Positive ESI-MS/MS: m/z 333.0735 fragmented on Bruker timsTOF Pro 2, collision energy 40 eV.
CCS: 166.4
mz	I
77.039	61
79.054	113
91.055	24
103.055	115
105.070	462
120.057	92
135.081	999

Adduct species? [M+H]+. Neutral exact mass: 332.0653. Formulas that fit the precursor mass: C16H16N2O2S2 (+2.7 ppm), C14H5FN10 (-6.2 ppm), C12H22ClFO3S2 (-6.2 ppm), C12H20Cl2F2N2S (-9.1 ppm), C10H12F4N2O6 (+9.3 ppm); 99 CHNOPSFCl formulas within 10 ppm. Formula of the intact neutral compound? C16H16N2O2S2. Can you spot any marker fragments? 91.055 = benzyl/tropylium; 77.039 = phenyl. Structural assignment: COc1ccc(CCSc2nc3ccsc3c(=O)n2C)cc1. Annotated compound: 2-{[2-(4-methoxyphenyl)ethyl]sulfanyl}-3-methyl-3H,4H-thieno[3,2-d]pyrimidin-4-one.
